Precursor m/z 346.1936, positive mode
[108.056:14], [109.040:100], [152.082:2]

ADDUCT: [M+H]+
CANDIDATE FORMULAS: C18H29ClFNO2 (-2.2 ppm), C19H24FN3O2 (+3.1 ppm), C11H28FN5O4S (+5.0 ppm), C14H24F5N3O (+6.9 ppm), C12H29F2N5S2 (+8.9 ppm); 39 CHNOPSFCl formulas within 10 ppm
FORMULA: C19H24FN3O2
FRAGMENTS: 109.040 C5H5N2O+, 108.056 C5H6N3+
SMILES: CCC(CC)n1nc(C(=O)N2CCOc3ccc(F)cc3C2)cc1C
INSTRUMENT: Bruker timsTOF Pro 2
COLLISION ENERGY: 60 eV
CCS: 183.1
